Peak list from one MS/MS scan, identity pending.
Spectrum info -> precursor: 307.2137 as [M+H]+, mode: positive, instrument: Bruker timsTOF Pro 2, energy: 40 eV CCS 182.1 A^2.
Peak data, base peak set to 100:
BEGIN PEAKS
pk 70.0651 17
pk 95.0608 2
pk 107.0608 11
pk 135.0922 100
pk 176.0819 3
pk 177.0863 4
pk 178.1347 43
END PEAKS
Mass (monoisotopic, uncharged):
306.2056
For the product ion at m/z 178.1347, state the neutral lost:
C6H11NO2
What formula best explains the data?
C16H26N4O2
What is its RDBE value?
6
Substructures:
amide, tertiary amine, piperidine, morpholine, pyrazole
Output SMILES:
CC1CN(C(=O)CN2CCC(c3cnn(C)c3)CC2)CCO1
